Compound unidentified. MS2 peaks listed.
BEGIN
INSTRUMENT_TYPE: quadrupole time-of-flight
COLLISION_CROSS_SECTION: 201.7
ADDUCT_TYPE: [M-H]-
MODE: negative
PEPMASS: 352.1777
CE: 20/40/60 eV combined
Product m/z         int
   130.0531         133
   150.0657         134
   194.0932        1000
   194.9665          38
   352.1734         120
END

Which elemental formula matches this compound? C19H23N5O2
SMILES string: CC1Cc2c(C(=O)NCCc3nc4ccccc4n3C)n[nH]c2C(C)O1
